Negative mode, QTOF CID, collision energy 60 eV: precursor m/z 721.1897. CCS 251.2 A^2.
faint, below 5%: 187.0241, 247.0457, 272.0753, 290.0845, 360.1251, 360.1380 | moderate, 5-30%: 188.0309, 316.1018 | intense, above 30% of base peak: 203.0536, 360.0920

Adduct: [2M-H]-
Formula: C18H19NO5S
Precursor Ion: C36H37N2O10S2-
Smiles: COc1ccc(-c2cc(C(=O)N3CCOC(C(=O)O)C3)sc2C)cc1
